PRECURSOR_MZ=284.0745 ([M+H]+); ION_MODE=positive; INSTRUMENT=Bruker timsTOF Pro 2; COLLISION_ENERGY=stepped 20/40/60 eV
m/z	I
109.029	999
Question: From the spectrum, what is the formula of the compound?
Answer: C16H13NO2S
Question: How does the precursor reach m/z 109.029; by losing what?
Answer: C10H9NS
Question: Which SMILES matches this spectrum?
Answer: Cc1occc1C(=O)Nc1ccccc1-c1cccs1
